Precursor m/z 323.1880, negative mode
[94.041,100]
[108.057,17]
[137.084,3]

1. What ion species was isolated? [M-H]-
2. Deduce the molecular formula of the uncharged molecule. C19H24N4O
3. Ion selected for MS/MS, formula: C19H23N4O-
4. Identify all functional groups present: amide, benzene ring, pyrrolidine
5. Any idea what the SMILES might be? Cc1cccc(C2(C(=O)N3CCC(c4nnc[nH]4)C3)CCCC2)c1
6. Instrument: Bruker timsTOF Pro 2
7. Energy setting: 60 eV
8. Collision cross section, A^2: 183.9
